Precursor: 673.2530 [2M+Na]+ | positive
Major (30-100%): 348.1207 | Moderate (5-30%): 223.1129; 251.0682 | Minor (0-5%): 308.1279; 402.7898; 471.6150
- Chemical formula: C19H19NO4
- Assigned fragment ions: 348.1207 C19H19NNaO4+, 308.1279 C19H18NO3+
- RDBE: 11
- Which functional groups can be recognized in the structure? carboxylic acid, amide, benzene ring, pyrrolidine
- Proposed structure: c1cc(COc2ccccc2)ccc1C(=O)N1CCCC1C(=O)O
- MS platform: Bruker timsTOF Pro 2
- Which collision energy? 40 eV
- CCS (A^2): 259.4
